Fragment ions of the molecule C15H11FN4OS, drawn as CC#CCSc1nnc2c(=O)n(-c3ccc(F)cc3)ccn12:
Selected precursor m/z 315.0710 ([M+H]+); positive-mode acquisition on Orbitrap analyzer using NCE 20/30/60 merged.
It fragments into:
53.0386 7 C4H5+
56.0369 3
109.0447 2 C7H6F+
122.0400 11
123.0353 2
134.0400 5
149.0509 10
150.0587 18
167.0273 8
176.0619 63
177.0697 12
205.0646 17
260.0652 2
262.0321 15 C11H7FN4OS+
263.0398 56 C11H8FN4OS+
287.0763 3 C14H12FN4S+
288.0605 3
315.0709 100 C15H12FN4OS+
